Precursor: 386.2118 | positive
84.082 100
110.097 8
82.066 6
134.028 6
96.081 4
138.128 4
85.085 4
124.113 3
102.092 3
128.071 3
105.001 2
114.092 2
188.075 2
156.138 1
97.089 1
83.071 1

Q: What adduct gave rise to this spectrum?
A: [M+H]+
Q: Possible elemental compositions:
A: C14H30F2N5O3P (-2.4 ppm), C18H31N3O4S (+2.6 ppm), C15H30ClF2N5O2 (-2.8 ppm), C16H33FNO6P (+4.1 ppm); 58 CHNOPSFCl formulas within 10 ppm
Q: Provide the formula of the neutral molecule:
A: C18H31N3O4S
Q: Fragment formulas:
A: 138.128 C9H16N+; 134.028 C4H8NO2S+; 124.113 C8H14N+; 110.097 C7H12N+; 102.092 C5H12NO+; 96.081 C6H10N+; 84.082 C5H10N+; 82.066 C5H8N+
Q: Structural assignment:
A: O=C(NC1CCCN(S(=O)(=O)C2CC2)C1)N1CCCC(OC2CCC2)C1
Q: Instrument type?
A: Bruker timsTOF Pro 2
Q: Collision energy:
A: 60 eV
Q: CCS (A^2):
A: 188.3
